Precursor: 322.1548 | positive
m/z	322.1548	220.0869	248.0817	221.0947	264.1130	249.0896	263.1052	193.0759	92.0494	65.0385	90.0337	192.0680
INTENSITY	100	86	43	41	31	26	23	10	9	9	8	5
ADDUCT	[M+H]+
CANDIDATE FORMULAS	C19H19N3O2 (-0.6 ppm), C11H21ClFN7O (-1.5 ppm), C13H24ClF4NO (-2.3 ppm), C13H25Cl2N5 (-3.7 ppm), C16H20FN3O3 (-4.2 ppm); 17 CHNOPSFCl formulas within 5 ppm
FORMULA	C19H19N3O2
GROUPS	alcohol; methoxy; benzene ring; imidazole
SMILES	COc1ccc(-c2cn3c4ccccc4nc3n2CCCO)cc1
INSTRUMENT	Orbitrap ID-X, MSn scans merged into one pseudo-MS2
COLLISION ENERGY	stepped or merged NCE 20/40/60
